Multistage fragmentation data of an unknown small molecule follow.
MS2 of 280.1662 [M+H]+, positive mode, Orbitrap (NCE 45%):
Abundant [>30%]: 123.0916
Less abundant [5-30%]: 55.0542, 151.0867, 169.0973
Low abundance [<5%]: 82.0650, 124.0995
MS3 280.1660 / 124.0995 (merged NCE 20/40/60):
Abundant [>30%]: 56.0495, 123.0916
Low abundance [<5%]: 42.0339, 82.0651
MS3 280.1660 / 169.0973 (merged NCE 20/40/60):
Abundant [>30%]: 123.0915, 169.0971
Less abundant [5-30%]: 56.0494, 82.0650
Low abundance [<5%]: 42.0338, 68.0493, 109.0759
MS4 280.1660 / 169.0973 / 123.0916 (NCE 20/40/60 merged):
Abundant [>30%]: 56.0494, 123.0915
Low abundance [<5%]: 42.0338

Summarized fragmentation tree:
C14H22N3O3+, minus C7H10NO3 gives C7H12N2+
Suggest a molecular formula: C14H21N3O3
Candidate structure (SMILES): Cc1nn(C)c(C)c1CC(=O)N(CC(=O)O)CC1CC1
